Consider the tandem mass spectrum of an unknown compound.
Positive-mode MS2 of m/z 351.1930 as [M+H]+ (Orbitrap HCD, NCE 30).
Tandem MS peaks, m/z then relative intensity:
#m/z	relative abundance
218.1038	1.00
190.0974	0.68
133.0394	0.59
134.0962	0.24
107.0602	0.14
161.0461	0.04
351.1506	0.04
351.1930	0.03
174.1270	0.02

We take [M+H]+, so the intact neutral weighs 351.1930 - 1.0073 = 350.1857 Da.
Q: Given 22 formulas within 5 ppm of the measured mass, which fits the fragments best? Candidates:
C11H24ClFN10 -0.2 ppm, 78%
C19H22N6O +0.6 ppm, 100%
C16H23FN6O2 -2.7 ppm, 100%
Parsimony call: C19H22N6O (+0.6 ppm, RDBE 12) beats C16H23FN6O2, which covers the fragments equally but needs more heteroatom kinds.
Formulas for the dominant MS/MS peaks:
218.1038 C10H12N5O+, loss of C9H11N
161.0461 C7H5N4O+, loss of C12H18N2
134.0962 C9H12N+, loss of C10H11N5O
107.0602 C6H7N2+, loss of C13H16N4O
Answer: 3-methyl-N-[2-(1,2,3,4-tetrahydroisoquinolin-2-yl)propyl]-3H-[1,2,3]triazolo[4,5-b]pyridine-6-carboxamide; C19H22N6O; CC(CNC(=O)c1cnc2c(c1)nnn2C)N1CCc2ccccc2C1
